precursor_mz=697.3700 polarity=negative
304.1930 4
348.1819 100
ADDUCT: [2M-H]-
FORMULA: C19H27NO5
FRAGMENTS: 348.1819 C19H26NO5-; 304.1930 C18H26NO3-
SMILES: Cc1cc(C(=O)N2CCC(OC3CCC(C)CC3)CC2)oc1C(=O)O
INSTRUMENT: Bruker timsTOF Pro 2
COLLISION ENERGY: 20 eV
CCS: 269.3
